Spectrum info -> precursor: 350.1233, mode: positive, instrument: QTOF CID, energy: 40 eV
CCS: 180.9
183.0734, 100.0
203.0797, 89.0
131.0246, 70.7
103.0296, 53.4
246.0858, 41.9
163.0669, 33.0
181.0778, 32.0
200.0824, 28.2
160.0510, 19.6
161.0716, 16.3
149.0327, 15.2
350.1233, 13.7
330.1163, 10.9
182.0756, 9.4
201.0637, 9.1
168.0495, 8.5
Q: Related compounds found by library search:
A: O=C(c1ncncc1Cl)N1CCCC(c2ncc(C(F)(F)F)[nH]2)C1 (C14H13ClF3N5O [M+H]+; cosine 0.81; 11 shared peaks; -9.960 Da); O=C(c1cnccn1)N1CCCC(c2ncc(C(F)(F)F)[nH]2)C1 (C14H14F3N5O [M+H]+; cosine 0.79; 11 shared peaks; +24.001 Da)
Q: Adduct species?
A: [M+H]+
Q: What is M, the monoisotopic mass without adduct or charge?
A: 349.1150
Q: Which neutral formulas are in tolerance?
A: C13H23F4NOS2 (+0.9 ppm), C16H14F3N5O (+2.8 ppm), C12H19F4NO6 (+3.4 ppm); 77 CHNOPSFCl formulas within 10 ppm
Q: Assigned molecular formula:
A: C16H14F3N5O
Q: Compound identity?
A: 5-cyano-N-{[2-(trifluoromethyl)-5H,6H,7H,8H-imidazo[1,2-a]pyridin-6-yl]methyl}pyridine-2-carboxamide
Q: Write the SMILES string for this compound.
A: N#Cc1ccc(C(=O)NCC2CCc3nc(C(F)(F)F)cn3C2)nc1
